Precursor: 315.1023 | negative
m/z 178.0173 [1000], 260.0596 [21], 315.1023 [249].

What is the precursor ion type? [M-H]-
Formulas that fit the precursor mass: C21H16O3 (-1.2 ppm), C16H17ClN4O (+1.5 ppm), C12H22ClFO6 (+2.2 ppm), C11H17ClF4N4 (+5.7 ppm); 61 CHNOPSFCl formulas within 10 ppm
Suggest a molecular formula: C16H17ClN4O
Report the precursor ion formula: C16H16ClN4O-
Propose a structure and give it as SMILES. CCc1noc(CC)c1CNc1cnc2cc(Cl)ccc2n1
Title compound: 6-chloro-N-[(3,5-diethyl-1,2-oxazol-4-yl)methyl]quinoxalin-2-amine
Instrument: Bruker timsTOF Pro 2
Which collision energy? 20 eV
Collision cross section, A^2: 175.9
